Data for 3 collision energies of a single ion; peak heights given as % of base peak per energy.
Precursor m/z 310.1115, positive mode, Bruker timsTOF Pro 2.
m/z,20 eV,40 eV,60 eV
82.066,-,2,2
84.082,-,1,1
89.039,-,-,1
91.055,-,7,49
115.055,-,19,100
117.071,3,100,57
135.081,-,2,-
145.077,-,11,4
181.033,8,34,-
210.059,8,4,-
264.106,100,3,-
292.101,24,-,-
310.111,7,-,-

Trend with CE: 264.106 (C14H18NO2S+) dominant early, 115.055 (C9H7+) dominant late.
ADDUCT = [M+H]+
FRAGMENTS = 292.101 C15H18NO3S+; 264.106 C14H18NO2S+; 181.033 C9H9O2S+; 117.071 C9H9+; 115.055 C9H7+; 91.055 C7H7+
FORMULA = C15H19NO4S
SMILES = O=C(O)C1CCCN(S(=O)(=O)c2ccc3c(c2)CCC3)C1
